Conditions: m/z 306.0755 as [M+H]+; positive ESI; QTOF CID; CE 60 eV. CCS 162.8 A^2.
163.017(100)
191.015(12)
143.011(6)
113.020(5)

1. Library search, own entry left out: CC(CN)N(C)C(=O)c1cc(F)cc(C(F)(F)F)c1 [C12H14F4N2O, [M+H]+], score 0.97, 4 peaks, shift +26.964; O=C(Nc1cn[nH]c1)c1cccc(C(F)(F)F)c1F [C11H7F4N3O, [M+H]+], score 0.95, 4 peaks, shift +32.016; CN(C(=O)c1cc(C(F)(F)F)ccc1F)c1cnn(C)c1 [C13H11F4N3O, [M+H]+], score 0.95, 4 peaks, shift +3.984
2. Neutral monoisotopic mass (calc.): 305.0675
3. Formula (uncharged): C13H11F4NO3
4. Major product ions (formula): 191.015 C10H4FO3+, 143.011 C7H2F3+
5. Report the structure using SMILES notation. O=C(O)C1CCN(C(=O)c2cc(F)cc(C(F)(F)F)c2)C1
